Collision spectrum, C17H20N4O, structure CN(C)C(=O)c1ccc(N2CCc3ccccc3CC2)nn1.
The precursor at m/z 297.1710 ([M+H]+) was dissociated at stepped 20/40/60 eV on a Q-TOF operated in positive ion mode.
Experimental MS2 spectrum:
297.1716 / 100 = C17H21N4O+
252.1137 / 54 = C15H14N3O+
224.1081 / 15
196.1125 / 13
181.0873 / 11
180.0817 / 11
131.0860 / 9 = C10H11+
129.0692 / 8 = C10H9+
117.0702 / 10 = C9H9+
115.0546 / 9 = C9H7+
91.0545 / 19 = C7H7+
72.0446 / 8 = C3H6NO+
Ion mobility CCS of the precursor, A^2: 169.9
